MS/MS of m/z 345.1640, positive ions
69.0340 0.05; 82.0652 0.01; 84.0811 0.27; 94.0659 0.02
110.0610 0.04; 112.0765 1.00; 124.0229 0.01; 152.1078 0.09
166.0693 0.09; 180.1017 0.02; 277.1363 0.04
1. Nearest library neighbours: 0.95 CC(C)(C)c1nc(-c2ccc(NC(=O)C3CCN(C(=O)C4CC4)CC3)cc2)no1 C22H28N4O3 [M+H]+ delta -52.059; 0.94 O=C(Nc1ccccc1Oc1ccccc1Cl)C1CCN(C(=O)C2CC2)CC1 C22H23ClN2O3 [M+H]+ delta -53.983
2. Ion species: [M+H]+
3. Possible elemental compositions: C19H24N2O2S (+2.5 ppm), C12H29N2O5PS (+9.4 ppm), C16H26Cl2N4 (+9.5 ppm); 63 CHNOPSFCl formulas within 10 ppm
4. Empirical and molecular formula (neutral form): C19H24N2O2S
5. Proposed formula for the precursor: C19H25N2O2S+
6. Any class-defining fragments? 84.0811 = tetrahydropyridinium (piperidine type)
7. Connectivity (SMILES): O=C(C1CC1)N1CCC(C(=O)N2CCCSc3ccccc32)CC1
8. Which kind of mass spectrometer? Bruker timsTOF Pro 2
9. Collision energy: 40 eV
10. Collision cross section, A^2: 178.6
